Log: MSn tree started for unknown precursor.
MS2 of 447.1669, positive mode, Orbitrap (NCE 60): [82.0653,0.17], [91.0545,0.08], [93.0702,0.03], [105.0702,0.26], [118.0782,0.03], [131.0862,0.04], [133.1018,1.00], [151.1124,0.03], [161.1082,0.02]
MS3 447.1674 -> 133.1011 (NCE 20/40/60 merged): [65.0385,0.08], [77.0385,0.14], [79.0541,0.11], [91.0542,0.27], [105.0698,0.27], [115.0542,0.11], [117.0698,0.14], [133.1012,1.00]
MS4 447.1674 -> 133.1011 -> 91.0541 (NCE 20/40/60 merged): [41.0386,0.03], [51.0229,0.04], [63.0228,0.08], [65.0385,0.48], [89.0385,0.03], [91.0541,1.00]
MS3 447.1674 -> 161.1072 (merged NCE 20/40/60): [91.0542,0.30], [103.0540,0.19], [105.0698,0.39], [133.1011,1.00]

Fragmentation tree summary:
C19H26F3N4O3S+ -(C9H13F3N4O3S)-> C10H13+ -(C3H6)-> C7H7+
Adduct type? [M+H]+. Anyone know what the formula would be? C19H25F3N4O3S. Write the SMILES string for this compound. Cc1cc(C)c(C)c(S(=O)(=O)N2CCC(n3nc(C(F)(F)F)n(C)c3=O)CC2)c1C.
